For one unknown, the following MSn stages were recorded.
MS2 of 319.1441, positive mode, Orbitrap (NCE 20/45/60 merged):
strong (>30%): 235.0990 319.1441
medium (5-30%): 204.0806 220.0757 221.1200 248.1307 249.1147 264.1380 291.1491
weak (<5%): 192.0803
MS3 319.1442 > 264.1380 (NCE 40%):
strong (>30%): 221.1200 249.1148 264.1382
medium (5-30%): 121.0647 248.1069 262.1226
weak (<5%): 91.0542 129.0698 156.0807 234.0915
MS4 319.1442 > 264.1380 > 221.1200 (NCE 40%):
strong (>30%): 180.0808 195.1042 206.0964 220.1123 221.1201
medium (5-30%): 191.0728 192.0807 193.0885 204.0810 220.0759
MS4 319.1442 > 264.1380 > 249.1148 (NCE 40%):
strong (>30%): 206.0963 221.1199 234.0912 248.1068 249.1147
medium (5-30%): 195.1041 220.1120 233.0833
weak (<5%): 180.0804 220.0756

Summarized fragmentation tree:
C20H19N2O2+ -(C2HNO)-> C18H18NO+ -(C2H3O)-> C16H15N+
C20H19N2O2+ -(C2HNO)-> C18H18NO+ -(CH3)-> C17H15NO+
Adduct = [M+H]+
Formula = C20H18N2O2
Smiles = COc1cccc(-c2cc(C(=O)NC3CC3)c3ccccc3n2)c1
